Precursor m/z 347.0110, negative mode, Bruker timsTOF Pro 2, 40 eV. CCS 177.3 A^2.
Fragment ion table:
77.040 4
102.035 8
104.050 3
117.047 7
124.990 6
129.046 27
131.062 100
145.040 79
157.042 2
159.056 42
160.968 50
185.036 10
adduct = [M-H]-
formula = C15H10Cl2N4O2
smiles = O=C(Cn1c(=O)cnc2ccccc21)Nc1cc(Cl)c(Cl)cn1
